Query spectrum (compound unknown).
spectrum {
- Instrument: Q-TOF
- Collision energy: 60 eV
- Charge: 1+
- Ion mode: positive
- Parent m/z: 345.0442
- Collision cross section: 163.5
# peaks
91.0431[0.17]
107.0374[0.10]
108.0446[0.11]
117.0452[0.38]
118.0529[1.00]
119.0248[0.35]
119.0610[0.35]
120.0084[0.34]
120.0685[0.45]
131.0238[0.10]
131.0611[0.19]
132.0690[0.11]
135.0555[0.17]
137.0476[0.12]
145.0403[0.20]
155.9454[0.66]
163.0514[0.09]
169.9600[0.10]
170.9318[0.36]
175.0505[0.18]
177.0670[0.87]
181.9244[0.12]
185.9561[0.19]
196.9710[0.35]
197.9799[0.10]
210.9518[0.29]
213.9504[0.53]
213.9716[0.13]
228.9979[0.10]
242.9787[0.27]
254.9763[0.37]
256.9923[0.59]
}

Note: [M+H]+ assumed; M = 345.0442 - 1.0073 = 344.0369 Da.
Elemental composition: C13H17BrN2O4, -0.7 ppm, RDBE 6.
Main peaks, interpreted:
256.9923 C9H10BrN2O2+, loss of C4H8O2
213.9504 C7H5BrNO2+, loss of C6H13NO2
177.0670 C9H9N2O2+, loss of C4H9BrO2
155.9454 C5H3BrN+, loss of C8H15NO4
120.0685 C7H8N2+, loss of C6H10BrO4
118.0529 C7H6N2+, loss of C6H12BrO4
117.0452 C7H5N2+, loss of C6H13BrO4
Bond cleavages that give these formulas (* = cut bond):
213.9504 *c1nccc(C(=O)OC)c1Br
155.9454 *c1ccnc(*)c1Br
Verdict: COCC1CN(c2nccc(C(=O)OC)c2Br)CCO1 (formula C13H17BrN2O4).
